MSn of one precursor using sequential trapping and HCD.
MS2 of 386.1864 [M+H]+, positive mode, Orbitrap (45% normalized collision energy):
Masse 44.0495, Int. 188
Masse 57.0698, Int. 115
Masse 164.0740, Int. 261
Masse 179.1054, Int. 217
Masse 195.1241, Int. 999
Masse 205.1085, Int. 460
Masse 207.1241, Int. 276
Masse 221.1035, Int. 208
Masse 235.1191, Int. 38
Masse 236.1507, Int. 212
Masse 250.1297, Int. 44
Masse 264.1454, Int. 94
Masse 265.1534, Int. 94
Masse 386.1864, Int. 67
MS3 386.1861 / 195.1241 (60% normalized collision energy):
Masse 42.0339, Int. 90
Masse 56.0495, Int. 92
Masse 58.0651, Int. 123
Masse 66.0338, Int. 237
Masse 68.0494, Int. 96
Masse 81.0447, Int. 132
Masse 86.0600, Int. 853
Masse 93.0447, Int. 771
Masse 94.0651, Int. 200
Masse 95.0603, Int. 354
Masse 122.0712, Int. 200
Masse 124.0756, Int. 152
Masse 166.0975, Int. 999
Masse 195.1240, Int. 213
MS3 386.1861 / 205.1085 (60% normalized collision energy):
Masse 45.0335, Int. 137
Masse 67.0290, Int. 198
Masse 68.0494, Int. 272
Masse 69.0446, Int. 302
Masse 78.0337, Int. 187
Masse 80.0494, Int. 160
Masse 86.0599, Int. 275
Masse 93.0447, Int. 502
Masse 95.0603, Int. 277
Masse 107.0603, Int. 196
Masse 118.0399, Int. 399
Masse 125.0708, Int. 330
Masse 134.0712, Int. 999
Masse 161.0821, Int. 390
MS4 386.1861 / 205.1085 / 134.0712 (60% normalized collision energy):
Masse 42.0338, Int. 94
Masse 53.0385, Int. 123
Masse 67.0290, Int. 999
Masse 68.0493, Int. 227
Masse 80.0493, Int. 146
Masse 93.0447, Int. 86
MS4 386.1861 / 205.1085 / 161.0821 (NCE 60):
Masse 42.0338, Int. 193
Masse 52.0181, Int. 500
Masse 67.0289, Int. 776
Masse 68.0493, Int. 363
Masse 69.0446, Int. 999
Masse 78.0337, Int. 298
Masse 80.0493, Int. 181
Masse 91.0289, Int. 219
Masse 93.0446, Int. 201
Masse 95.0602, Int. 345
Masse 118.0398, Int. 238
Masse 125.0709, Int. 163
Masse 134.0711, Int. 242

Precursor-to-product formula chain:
C16H28N5O4S+, minus C7H13NO3S gives C9H15N4O+
C16H28N5O4S+, minus C6H15NO3S gives C10H13N4O+, minus C3H5NO gives C7H8N3+
C16H28N5O4S+, minus C6H15NO3S gives C10H13N4O+, minus C2H4O gives C8H9N4+
Candidate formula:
C16H27N5O4S
Translate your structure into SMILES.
CCCCS(=O)(=O)N(C)CC(=O)NCc1nccc(N2CCOCC2)n1
